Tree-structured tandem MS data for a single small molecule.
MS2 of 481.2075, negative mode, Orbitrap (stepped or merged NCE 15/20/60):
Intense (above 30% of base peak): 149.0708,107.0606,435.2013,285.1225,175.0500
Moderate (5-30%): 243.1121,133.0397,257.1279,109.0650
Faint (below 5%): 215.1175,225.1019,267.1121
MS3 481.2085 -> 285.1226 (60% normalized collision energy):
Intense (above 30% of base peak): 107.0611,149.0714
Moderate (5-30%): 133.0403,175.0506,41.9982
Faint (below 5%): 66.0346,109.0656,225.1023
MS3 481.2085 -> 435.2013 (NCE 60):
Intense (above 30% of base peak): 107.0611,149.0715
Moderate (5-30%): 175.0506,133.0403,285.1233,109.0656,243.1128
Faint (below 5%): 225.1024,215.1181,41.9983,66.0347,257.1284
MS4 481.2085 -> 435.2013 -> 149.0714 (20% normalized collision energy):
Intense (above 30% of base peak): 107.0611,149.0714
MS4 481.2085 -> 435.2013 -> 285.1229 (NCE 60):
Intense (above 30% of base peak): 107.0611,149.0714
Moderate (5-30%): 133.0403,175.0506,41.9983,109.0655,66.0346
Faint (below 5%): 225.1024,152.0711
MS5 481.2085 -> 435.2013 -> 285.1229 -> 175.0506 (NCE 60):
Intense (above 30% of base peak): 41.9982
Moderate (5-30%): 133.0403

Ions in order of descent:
C25H29N4O6- -(C9H12N2O3)-> C16H17N2O3-
C25H29N4O6- -(CH2O2)-> C24H27N4O4- -(C16H18N2O3)-> C8H9N2O-
C25H29N4O6- -(CH2O2)-> C24H27N4O4- -(C8H10N2O)-> C16H17N2O3- -(C7H10O)-> C9H7N2O2-
- Anyone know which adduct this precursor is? [M+HCOO]-
- Which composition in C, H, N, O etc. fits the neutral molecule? C24H28N4O4
- Translate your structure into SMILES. CC(=O)Nc1cccc(NC(=O)C2CCC(C(=O)Nc3cccc(NC(C)=O)c3)CC2)c1
